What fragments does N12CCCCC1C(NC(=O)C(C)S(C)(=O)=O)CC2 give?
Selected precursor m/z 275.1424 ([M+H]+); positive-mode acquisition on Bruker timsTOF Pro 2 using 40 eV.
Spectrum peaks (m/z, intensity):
84.081	9.4 C5H10N+
95.073	3.0 C6H9N+
96.081	9.5 C6H10N+
97.089	17.3 C6H11N+
111.092	2.3 C6H11N2+
122.097	50.1 C8H12N+
123.105	100.0 C8H13N+
139.124	11.3 C8H15N2+
195.150	5.5 C11H19N2O+
196.158	8.1 C11H20N2O+
275.143	5.5 C12H23N2O3S+
